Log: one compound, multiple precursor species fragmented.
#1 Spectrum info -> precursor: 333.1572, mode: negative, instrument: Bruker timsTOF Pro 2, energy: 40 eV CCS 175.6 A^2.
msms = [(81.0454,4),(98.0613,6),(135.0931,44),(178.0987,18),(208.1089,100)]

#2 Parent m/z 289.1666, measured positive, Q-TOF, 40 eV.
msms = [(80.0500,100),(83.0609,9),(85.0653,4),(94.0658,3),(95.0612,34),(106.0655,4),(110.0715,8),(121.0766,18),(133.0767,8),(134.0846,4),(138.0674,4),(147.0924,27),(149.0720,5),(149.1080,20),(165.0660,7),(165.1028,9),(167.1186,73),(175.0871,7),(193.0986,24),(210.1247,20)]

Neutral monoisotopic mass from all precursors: 288.1590 from 333.1572 as [M+HCOO]-; 288.1593 from 289.1666 as [M+H]+.
formula: C15H20N4O2
fragments: from the [M+H]+ precursor, 193.0986 C10H13N2O2+, 167.1186 C9H15N2O+, 147.0924 C9H11N2+, 95.0612 C5H7N2+, 80.0500 C5H6N+
smiles: Cn1nccc1C1OCCCC1C(=O)NCc1ccc[nH]1
name: (2R,3R)-2-(1-methyl-1H-pyrazol-5-yl)-N-[(1H-pyrrol-2-yl)methyl]oxane-3-carboxamide
